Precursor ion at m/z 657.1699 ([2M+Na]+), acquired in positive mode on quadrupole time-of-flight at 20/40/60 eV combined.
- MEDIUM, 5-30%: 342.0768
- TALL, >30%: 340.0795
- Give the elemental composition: C14H17F2NO3S
